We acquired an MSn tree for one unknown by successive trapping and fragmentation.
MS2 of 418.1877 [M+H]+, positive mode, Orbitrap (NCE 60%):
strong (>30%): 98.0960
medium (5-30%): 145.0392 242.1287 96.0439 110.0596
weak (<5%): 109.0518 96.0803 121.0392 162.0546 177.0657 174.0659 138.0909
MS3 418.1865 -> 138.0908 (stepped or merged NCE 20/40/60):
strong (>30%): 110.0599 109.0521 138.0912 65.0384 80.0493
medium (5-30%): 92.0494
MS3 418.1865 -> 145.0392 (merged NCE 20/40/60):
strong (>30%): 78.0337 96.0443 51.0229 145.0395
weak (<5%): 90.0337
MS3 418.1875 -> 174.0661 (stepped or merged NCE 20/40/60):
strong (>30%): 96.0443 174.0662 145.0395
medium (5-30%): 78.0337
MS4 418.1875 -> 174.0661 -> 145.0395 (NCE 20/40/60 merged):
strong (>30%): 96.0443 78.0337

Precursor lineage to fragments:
C23H24N5O3+ -(C15H19N3O2)-> C8H5N2O+
C23H24N5O3+ -(C14H16N2O2)-> C9H8N3O+ -(CH3N)-> C8H5N2O+
State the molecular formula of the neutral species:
C23H23N5O3
Write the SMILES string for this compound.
COc1ccc2c(=O)n(CC3CCN(c4cc(=O)n5ccccc5n4)CC3)cnc2c1
